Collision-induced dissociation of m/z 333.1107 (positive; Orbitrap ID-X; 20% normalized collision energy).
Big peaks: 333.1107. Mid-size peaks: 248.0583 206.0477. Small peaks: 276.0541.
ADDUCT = [M+H]+
FORMULA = C16H17ClN4O2
FRAGMENTS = 248.0583 C12H11ClN3O+, 206.0477 C10H9ClN3+
SMILES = C1(C(=O)NC2CC2)CN(c2cnc3cc(Cl)ccc3n2)CCO1
